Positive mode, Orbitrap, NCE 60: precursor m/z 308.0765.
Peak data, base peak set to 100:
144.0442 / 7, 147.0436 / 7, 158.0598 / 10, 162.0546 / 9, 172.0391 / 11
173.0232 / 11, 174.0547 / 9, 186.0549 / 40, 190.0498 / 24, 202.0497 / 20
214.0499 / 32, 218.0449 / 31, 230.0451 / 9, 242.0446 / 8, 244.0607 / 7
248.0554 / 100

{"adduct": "[M+H]+", "neutral_mass": "307.0692", "formula": "C14H13NO7", "fragments": "248.0554 C12H10NO5+, 218.0449 C11H8NO4+, 214.0499 C12H8NO3+, 190.0498 C10H8NO3+, 186.0549 C11H8NO2+", "class": "Organoheterocyclic compounds > Quinolines and derivatives > Benzoquinolines", "np_class": "Alkaloids / Tyrosine alkaloids / Amarylidaceae alkaloids", "name": "Narciclasine", "smiles": "O=C1NC2C(=CC(O)C(O)C2O)c2cc3c(c(O)c21)OCO3", "main_family": "Amaryllidaceae"}
